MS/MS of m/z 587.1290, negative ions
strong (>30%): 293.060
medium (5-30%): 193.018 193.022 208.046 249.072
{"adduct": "[2M-H]-", "formula": "C13H14N2O4S", "precursor_ion": "C26H27N4O8S2-", "instrument": "Bruker timsTOF Pro 2", "collision_energy": "20 eV", "ccs": "251.0"}
